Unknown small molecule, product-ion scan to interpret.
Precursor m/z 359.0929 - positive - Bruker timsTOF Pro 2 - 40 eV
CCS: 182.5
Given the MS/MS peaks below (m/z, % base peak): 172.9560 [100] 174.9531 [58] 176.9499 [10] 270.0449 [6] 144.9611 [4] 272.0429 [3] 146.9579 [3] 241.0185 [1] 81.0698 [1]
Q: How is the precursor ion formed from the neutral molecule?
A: [M+H]+
Q: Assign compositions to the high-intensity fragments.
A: 270.0449 C13H14Cl2NO+; 172.9560 C7H3Cl2O+; 144.9611 C6H3Cl2+
Q: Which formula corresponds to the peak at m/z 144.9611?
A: C6H3Cl2+
Q: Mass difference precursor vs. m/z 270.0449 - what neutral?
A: C3H7NO2
Q: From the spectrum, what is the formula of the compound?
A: C16H20Cl2N2O3
Q: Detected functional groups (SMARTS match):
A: carboxylic acid, amide, tertiary amine, benzene ring, aryl chloride
Q: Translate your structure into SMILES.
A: C(=O)(c1ccc(Cl)c(Cl)c1)N1CCCC(N(C)CC(=O)O)CC1
Q: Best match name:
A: 2-{[1-(3,4-dichlorobenzoyl)azepan-4-yl](methyl)amino}acetic acid
